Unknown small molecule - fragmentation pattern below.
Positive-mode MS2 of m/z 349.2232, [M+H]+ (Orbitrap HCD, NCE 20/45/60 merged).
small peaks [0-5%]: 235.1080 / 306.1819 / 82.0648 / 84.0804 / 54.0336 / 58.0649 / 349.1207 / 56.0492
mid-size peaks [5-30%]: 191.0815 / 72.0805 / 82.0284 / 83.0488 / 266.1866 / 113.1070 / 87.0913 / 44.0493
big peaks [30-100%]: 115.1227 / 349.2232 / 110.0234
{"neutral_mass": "348.2161", "precursor_ion": "C18H29N4O3+", "fragments": "191.0815 C10H11N2O2+, 115.1227 C6H15N2+, 110.0234 C5H4NO2+", "formula": "C18H28N4O3", "rdbe": "7", "groups": "amide; tertiary amine; piperidine; piperazine", "smiles": "CCN1CCN(C(=O)CC2CCN(C(=O)c3ocnc3C)CC2)CC1"}
